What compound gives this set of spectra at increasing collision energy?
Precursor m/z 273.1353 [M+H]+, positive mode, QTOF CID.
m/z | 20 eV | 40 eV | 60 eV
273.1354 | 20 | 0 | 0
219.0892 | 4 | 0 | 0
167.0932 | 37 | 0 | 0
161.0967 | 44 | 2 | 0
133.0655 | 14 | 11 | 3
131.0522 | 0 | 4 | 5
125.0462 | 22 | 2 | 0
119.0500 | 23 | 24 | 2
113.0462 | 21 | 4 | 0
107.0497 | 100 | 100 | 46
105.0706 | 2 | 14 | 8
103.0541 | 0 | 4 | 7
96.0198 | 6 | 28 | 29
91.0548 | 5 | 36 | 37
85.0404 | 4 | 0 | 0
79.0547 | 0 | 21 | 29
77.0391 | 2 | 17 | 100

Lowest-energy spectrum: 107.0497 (C7H7O+) on top. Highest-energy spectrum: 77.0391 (C6H5+) on top.
fragments: 161.0967 C11H13O+; 133.0655 C9H9O+; 125.0462 C4H5N4O+; 119.0500 C8H7O+; 113.0462 C3H5N4O+; 107.0497 C7H7O+; 105.0706 C8H9+; 96.0198 C3H2N3O+
formula: C14H16N4O2
smiles: O=C(NCc1ccccc1OCC1CC1)c1c[nH]nn1
